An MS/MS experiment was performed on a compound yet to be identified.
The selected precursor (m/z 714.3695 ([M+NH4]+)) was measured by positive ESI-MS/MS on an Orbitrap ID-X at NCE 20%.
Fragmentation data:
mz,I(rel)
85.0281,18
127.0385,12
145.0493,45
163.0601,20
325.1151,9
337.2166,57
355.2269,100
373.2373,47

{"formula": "C35H52O14", "groups": "lactone; alcohol; glycoside; steroid-type tetracycle", "name": "Xysmalorin", "smiles": "C1C2=CCC3C(CCC4(C)C(C5=CC(=O)OC5)CCC34O)C2(C)CCC1OC1OC(CO)C(O)C(O)C1OC1OC(CO)C(O)C(O)C1O"}
